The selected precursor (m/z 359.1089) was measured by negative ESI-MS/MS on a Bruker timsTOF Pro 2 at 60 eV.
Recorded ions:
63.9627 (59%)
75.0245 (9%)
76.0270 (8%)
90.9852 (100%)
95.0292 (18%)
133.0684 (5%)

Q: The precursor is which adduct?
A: [M+HCOO]-
Q: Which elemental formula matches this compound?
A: C14H19FN2O3S
Q: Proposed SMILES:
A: O=C(CN1CCCS(=O)(=O)CC1)NCc1ccccc1F
